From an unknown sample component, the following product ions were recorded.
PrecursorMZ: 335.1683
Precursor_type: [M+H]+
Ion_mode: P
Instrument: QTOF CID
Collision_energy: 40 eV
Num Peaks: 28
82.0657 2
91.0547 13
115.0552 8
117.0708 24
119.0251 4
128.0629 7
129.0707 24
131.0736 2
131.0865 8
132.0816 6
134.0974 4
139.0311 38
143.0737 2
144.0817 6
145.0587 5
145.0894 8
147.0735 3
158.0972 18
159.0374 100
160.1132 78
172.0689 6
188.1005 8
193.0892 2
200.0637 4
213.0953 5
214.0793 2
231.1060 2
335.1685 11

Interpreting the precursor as [M+H]+ gives M = 335.1683 - 1.0073, i.e. 334.1610 Da.
Elemental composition C17H20F2N4O (+1.5 ppm, RDBE 9), picked from 39 formulas within 10 ppm.
Which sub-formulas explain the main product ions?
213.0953 C9H11F2N4+, loss of C8H10O
200.0637 C8H8F2N3O+, loss of C9H13N
188.1005 C8H12F2N3+, loss of C9H9NO
172.0689 C7H8F2N3+, loss of C10H13NO
159.0374 C6H5F2N2O+, loss of C11H16N2
139.0311 C6H4FN2O+, loss of C11H17FN2
91.0547 C7H7+, loss of C10H14F2N4O; benzyl/tropylium
Annotation: c1ccccc1C1CN(C)CC1NC(=O)c1ccnn1CC(F)F, C17H20F2N4O
